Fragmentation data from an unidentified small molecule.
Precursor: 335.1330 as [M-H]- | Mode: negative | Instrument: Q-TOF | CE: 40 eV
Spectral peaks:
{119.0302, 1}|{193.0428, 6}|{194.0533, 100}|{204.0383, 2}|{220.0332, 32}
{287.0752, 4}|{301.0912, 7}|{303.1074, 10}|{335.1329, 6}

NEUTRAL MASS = 336.1398
FORMULA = C16H18F2N4O2
RDBE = 9
SMILES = C1C(OC)CC(C(=O)Nc2cc(-c3cccc(F)c3F)n[nH]2)N1C
NAME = (2S,4S)-N-[3-(2,3-difluorophenyl)-1H-pyrazol-5-yl]-4-methoxy-1-methylpyrrolidine-2-carboxamide
